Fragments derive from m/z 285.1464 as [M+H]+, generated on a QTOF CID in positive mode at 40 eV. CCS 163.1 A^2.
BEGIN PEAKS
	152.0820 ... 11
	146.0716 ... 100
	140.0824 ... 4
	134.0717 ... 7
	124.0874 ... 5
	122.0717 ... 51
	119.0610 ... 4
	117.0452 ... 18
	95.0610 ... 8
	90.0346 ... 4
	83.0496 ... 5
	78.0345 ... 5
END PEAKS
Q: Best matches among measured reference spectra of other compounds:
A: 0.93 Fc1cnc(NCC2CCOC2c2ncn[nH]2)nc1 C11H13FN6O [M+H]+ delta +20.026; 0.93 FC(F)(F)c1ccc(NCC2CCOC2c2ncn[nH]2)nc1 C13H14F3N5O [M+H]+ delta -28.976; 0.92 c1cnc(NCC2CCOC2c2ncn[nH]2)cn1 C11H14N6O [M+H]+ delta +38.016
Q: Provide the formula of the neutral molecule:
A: C14H16N6O
Q: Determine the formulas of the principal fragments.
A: 152.0820 C7H10N3O+; 146.0716 C8H8N3+; 134.0717 C7H8N3+; 122.0717 C6H8N3+; 117.0452 C7H5N2+
Q: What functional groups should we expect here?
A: nitrile; pyridine
Q: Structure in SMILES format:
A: N#Cc1nc(NCC2CCOC2c2ncn[nH]2)ccc1C
